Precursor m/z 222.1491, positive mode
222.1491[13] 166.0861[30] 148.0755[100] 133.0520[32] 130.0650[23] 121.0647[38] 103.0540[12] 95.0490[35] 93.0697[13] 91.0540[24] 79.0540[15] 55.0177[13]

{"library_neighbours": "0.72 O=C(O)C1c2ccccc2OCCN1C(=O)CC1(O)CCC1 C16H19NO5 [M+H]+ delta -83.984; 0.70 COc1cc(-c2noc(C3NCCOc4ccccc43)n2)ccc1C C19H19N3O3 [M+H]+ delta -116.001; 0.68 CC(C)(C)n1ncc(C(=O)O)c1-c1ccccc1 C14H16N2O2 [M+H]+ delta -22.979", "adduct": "[M+H-H2O]+", "formula": "C13H21NO3", "precursor_ion": "C13H20NO2+", "fragments": "148.0755 C9H10NO+, 121.0647 C8H9O+, 95.0490 C6H7O+", "diagnostic_ions": "91.0540 = benzyl/tropylium", "smiles": "CC(C)(C)NCC(O)c1ccc(O)c(CO)c1", "name": "Salbutamol", "instrument": "Orbitrap ID-X, MSn scans merged into one pseudo-MS2", "collision_energy": "stepped or merged NCE 20/30/40/60"}
